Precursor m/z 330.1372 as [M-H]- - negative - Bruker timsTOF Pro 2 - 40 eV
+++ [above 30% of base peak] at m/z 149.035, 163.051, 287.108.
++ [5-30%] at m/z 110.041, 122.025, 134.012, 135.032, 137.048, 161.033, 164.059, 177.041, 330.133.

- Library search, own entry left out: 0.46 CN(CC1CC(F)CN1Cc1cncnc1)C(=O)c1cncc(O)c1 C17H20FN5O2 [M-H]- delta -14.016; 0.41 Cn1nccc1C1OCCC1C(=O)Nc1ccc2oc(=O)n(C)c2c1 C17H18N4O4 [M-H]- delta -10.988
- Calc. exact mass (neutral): 331.1445
- Possible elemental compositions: C16H18FN5O2 (+0.1 ppm), C8H20ClF2N9O (-0.8 ppm), C14H23FN3O3P (-4.9 ppm), C16H21N5OS (-6.7 ppm), C10H25N3O7S (+9.5 ppm); 40 CHNOPSFCl formulas within 10 ppm
- Predicted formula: C16H18FN5O2
- What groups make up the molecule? amide, lactam, benzene ring, aryl fluoride
- Candidate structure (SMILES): CN(C(=O)Cc1cnnn1C)C1CCN(c2ccccc2F)C1=O
